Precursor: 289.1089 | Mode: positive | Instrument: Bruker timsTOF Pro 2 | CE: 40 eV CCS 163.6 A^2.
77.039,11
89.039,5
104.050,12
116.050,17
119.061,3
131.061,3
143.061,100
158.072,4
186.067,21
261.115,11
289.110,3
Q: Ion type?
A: [M+H]+
Q: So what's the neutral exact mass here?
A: 288.1011
Q: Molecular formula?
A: C17H12N4O
Q: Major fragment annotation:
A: 261.115 C16H13N4+, 77.039 C6H5+
Q: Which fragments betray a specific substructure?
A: 77.039 = phenyl
Q: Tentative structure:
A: Cc1ccc2ncn3nc(-c4ccccc4)c(=O)nc3c2c1
Q: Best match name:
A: 10-methyl-3-phenyl-2H-[1,2,4]triazino[2,3-c]quinazolin-2-one
